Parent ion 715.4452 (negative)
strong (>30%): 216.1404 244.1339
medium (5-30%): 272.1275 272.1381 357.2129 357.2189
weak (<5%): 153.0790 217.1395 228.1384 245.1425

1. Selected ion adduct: [2M-H]-
2. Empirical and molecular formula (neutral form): C21H30N2O3
3. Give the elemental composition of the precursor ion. C42H59N4O6-
4. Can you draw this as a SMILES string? O=C(O)CCC1CCCN(C(C(=O)N2CCCCC2)c2ccccc2)C1
5. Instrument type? Bruker timsTOF Pro 2
6. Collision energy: 60 eV
7. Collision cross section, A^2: 265.8
